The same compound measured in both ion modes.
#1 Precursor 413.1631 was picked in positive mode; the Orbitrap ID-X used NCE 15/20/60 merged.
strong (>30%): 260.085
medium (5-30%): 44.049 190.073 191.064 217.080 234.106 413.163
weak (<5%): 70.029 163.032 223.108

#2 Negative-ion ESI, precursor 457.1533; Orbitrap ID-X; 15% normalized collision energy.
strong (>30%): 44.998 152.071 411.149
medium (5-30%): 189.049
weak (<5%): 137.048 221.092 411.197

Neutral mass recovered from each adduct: 412.1558 from 413.1631 as [M+H]+, 412.1551 from 457.1533 as [M+HCOO]-.
formula	C21H24N4O3S
fragments	from the [M+HCOO]- precursor, 411.149 C21H23N4O3S-; 221.092 C11H13N2O3-; 189.049 C10H9N2S-; 152.071 C8H10NO2-
smiles	c1ccc(NC(=O)NCCn2nc(-c3ccsc3)cc2C2CC2)c(OC)c1OC
